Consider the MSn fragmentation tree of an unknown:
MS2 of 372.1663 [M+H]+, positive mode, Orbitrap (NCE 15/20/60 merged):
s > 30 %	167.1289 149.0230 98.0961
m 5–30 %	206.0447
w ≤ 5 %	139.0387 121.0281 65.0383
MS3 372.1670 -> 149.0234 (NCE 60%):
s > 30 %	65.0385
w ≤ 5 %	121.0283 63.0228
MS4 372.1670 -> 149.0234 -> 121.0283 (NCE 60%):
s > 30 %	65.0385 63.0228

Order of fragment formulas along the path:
C18H22N5O4+ -(C10H17N5O)-> C8H5O3+ -(CO)-> C7H5O2+
{"formula": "C18H21N5O4", "smiles": "O=C(NCC(=O)N1CCC(Cn2ccnn2)CC1)c1ccc2c(c1)OCO2"}
